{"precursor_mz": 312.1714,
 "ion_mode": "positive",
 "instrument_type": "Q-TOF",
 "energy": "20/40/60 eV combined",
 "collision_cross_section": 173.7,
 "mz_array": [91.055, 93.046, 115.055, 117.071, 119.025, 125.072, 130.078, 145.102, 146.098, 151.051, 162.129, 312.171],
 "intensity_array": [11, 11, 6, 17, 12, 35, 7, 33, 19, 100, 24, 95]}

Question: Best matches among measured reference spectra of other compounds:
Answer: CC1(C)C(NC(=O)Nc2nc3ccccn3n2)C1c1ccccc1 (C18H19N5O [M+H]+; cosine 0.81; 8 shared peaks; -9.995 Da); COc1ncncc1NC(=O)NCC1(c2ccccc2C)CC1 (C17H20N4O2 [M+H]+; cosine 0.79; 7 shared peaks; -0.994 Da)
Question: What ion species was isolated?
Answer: [M+H]+
Question: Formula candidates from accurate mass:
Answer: C11H21N9S (+0.2 ppm), C9H23FN7O2P (+2.0 ppm), C18H21N3O2 (+2.4 ppm); 24 CHNOPSFCl formulas within 10 ppm
Question: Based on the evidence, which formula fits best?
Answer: C18H21N3O2
Question: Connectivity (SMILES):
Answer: COc1cc(NC(=O)N2CCCC2(C)c2ccccc2)ccn1
